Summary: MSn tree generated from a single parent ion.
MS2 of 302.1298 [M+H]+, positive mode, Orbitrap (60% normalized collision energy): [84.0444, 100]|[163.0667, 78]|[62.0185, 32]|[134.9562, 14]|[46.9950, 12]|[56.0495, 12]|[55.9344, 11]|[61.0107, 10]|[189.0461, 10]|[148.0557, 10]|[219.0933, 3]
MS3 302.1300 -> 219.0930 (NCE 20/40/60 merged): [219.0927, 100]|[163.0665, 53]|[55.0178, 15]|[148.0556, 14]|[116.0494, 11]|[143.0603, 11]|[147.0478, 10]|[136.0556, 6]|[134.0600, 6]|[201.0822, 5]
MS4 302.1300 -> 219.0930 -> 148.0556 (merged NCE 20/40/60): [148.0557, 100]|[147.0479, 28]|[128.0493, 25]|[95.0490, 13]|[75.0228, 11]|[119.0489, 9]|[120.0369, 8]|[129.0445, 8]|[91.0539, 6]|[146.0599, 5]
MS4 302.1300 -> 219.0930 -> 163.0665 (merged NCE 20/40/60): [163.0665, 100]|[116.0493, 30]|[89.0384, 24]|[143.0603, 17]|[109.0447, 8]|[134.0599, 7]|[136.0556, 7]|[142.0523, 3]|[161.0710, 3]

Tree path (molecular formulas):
C16H17FN3O2+ -(C4H5NO)-> C12H12FN2O+ -(C3H5NO)-> C9H7FN+
C16H17FN3O2+ -(C4H5NO)-> C12H12FN2O+ -(C3H4O)-> C9H8FN2+
Q: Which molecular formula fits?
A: C16H16FN3O2
Q: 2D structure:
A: c1c(NC(=O)C(C)C2CCC(=O)N2)cnc2c(F)cccc12
